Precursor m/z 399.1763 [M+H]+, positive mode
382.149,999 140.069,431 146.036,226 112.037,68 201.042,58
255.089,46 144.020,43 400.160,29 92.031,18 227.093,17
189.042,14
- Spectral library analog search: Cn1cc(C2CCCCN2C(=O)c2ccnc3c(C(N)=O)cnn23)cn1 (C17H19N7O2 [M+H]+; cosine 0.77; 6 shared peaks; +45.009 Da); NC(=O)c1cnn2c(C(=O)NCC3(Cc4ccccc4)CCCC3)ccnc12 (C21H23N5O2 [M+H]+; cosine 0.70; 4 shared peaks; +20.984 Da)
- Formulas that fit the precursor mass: C17H21F3N6O2 (+3.1 ppm), C18H30Cl2F2N2O (-3.3 ppm), C23H26O6 (-9.8 ppm); 117 CHNOPSFCl formulas within 10 ppm
- Chemical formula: C17H21F3N6O2
- Best-matching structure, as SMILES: CCN(CC1CCN(C(=O)c2ccnc3c(C(N)=O)cnn23)C1)CC(F)(F)F
- Instrument: Bruker timsTOF Pro 2
- Energy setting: 40 eV
- Collision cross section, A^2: 186.7
